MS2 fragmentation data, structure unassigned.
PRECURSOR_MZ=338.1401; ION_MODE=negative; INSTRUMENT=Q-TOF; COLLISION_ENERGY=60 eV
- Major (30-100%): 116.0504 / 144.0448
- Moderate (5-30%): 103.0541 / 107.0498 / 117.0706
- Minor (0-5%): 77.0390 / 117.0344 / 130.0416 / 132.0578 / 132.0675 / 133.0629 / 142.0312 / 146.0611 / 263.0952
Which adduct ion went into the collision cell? [M-H]-. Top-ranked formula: C20H21NO4. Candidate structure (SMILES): c1ccc(OC)cc1C(C)(CC(=O)O)NC(=O)C1Cc2ccccc21.
